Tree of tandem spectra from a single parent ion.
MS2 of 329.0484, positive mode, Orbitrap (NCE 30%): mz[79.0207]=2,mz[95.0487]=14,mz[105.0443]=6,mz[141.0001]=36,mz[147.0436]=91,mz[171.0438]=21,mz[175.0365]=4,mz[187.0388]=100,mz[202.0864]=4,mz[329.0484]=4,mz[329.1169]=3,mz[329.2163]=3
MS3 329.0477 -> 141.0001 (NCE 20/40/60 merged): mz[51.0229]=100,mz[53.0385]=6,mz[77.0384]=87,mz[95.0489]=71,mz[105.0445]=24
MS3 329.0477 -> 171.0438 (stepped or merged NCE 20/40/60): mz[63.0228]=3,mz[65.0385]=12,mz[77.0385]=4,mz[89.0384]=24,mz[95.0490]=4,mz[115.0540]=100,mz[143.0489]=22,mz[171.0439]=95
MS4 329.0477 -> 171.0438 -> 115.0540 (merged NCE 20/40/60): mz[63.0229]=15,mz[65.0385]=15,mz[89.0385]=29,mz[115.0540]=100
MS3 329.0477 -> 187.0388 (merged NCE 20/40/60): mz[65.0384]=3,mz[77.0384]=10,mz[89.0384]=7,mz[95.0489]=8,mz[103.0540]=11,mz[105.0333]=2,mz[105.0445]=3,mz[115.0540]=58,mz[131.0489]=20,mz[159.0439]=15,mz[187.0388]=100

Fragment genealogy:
C17H13O5S+ -(C11H8O3)-> C6H5O2S+
C17H13O5S+ -(C6H6O3S)-> C11H7O2+ -(C2O2)-> C9H7+
C17H13O5S+ -(C6H6O2S)-> C11H7O3+
In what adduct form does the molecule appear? [M+H]+
Molecular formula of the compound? C17H12O5S
Best-matching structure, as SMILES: O=C(CS(=O)(=O)c1ccccc1)c1cc2ccccc2oc1=O
